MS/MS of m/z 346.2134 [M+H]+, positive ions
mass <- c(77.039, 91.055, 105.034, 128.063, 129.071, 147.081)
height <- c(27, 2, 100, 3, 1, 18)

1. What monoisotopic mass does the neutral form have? 345.2052
2. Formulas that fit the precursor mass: C12H27N9OS (+0.6 ppm), C19H27N3O3 (+2.6 ppm), C17H29F2N3S (+3.2 ppm); 27 CHNOPSFCl formulas within 10 ppm
3. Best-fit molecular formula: C19H27N3O3
4. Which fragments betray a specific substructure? 77.039 = phenyl
5. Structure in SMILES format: O1CCCC1(C(=O)N1CCC(NC(=O)N(C)C)CC1)c1ccccc1
6. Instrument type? Bruker timsTOF Pro 2
7. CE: 60 eV
8. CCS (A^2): 181.2
